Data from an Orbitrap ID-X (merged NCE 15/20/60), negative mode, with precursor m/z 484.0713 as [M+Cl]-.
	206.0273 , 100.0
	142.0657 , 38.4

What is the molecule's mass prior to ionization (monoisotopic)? 449.1021. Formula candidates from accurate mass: C21H18F3N3O3S (-0.4 ppm), C17H17FN7O5P (+1.4 ppm), C13H17ClF5N7O3 (+3.9 ppm), C19H23F3NO4PS (-4.1 ppm), C13H25ClF5N3O2S2 (+4.9 ppm); 146 CHNOPSFCl formulas within 5 ppm. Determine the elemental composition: C21H18F3N3O3S. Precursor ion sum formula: C21H18ClF3N3O3S-. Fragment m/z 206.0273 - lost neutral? C11H10ClF3N2O. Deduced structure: Cc1ccc2ncccc2c1S(=O)(=O)N1CCNC(=O)C1c1ccc(C(F)(F)F)cc1.
